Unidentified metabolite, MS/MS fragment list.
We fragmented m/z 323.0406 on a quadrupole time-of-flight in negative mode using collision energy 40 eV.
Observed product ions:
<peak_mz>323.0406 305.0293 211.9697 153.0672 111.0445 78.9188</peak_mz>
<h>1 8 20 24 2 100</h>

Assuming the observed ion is [M-H]-, M is 323.0406 + 1.0073 = 324.0479 Da.
The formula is C14H17BrN2O2 (+1.7 ppm, RDBE 7).
Reading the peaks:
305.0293 C14H14BrN2O-, loss of water (H2O)
211.9697 C8H7BrNO-, loss of C6H9NO
153.0672 C7H9N2O2-, loss of C7H7Br
78.9188 Br-, loss of C14H16N2O2; bromide
Matched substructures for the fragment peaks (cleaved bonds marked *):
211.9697 *NC(=O)c1cc(C)cc(Br)c1
153.0672 *C(=O)NC1CCCC1C(N)=O
Formula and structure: C14H17BrN2O2; Cc1cc(Br)cc(C(=O)NC2CCCC2C(N)=O)c1
